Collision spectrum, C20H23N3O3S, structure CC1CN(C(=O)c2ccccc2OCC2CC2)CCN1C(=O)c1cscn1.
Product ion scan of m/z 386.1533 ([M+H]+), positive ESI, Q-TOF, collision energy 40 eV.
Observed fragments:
266.132 , 3
212.086 , 100
195.059 , 12
194.075 , 4
175.076 , 3
169.044 , 16
155.028 , 89
147.081 , 6
133.029 , 7
121.029 , 71
111.986 , 15
111.002 , 4
91.055 , 3
CCS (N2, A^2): 189.8
